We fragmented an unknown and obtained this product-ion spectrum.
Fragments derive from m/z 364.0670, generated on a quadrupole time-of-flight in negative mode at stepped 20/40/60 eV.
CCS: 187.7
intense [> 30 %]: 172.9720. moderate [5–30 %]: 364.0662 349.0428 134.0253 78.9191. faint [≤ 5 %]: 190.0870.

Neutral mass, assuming [M-H]-: 364.0670 + 1.0073 = 365.0743 Da.
Allowing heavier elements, C16H20BrN3O2 fits at +1.1 ppm (RDBE 8).
Product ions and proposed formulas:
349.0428 C15H16BrN3O2-, loss of a methyl radical (CH3)
172.9720 C5H6BrN2-, loss of C11H13NO2
134.0253 C7H4NO2-, loss of C9H15BrN2
78.9191 Br-, loss of C16H19N3O2; bromide
Portions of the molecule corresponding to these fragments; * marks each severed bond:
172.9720 *n1nc(C)c(Br)c1C
134.0253 *Oc1ccc(NC(*)=O)cc1
The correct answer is 3-(4-bromo-3,5-dimethyl-1H-pyrazol-1-yl)-N-(4-methoxyphenyl)butanamide, C16H20BrN3O2, SMILES COc1ccc(NC(=O)CC(C)n2nc(C)c(Br)c2C)cc1.
